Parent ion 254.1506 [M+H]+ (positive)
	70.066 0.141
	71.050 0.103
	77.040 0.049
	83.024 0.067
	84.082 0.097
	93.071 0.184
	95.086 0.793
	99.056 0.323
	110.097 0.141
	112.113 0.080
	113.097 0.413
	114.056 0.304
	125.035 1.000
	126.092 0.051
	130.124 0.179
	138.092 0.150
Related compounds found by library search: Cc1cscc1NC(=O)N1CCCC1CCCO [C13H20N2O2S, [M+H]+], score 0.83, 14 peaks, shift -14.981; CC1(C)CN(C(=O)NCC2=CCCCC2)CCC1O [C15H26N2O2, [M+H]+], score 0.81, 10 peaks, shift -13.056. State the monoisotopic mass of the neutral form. 253.1426. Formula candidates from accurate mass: C12H19N3O3 (+2.7 ppm), C10H21F2N3S (+3.5 ppm), C11H24ClNO3 (-4.5 ppm), C7H20ClN7O (+6.1 ppm), C12H22ClF2N (+9.6 ppm); 9 CHNOPSFCl formulas within 10 ppm. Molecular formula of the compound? C12H19N3O3. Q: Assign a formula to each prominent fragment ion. 138.092 C8H12NO+; 130.124 C7H16NO+; 125.035 C5H5N2O2+; 114.056 C5H8NO2+; 113.097 C7H13O+; 99.056 C4H7N2O+; 95.086 C7H11+; 93.071 C7H9+. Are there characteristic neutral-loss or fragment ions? 70.066 = pyrrolinium (proline/pyrrolidine immonium). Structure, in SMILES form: o1nc(NC(=O)N2CCCC2CCCO)cc1C. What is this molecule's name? 2-(3-hydroxypropyl)-N-(5-methyl-1,2-oxazol-3-yl)pyrrolidine-1-carboxamide. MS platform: Bruker timsTOF Pro 2. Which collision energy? 40 eV. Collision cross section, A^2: 153.6.
